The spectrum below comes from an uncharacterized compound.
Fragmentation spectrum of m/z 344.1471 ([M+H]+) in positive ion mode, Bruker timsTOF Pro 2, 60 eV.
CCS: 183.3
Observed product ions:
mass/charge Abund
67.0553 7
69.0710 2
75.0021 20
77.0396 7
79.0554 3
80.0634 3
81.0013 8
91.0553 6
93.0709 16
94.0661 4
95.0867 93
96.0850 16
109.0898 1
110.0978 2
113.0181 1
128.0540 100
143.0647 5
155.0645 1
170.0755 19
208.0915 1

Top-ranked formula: C15H25N3O2S2. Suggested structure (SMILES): CS(=O)(=O)CC1CCC(Nc2nc(C3CCCC3)ns2)CC1. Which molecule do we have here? 3-cyclopentyl-N-[4-(methanesulfonylmethyl)cyclohexyl]-1,2,4-thiadiazol-5-amine.
